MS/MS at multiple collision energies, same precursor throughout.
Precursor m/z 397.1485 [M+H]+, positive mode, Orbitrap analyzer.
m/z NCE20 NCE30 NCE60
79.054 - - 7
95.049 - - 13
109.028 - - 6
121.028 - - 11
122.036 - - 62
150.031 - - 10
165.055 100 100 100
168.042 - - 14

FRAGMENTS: 165.055 C9H9O3+; 121.028 C7H5O2+; 95.049 C6H7O+
FORMULA: C18H19F3N4O3
SMILES: n1nc(C(F)(F)F)ccc1N1CCN(C(=O)c2cccc(OC)c2OC)CC1
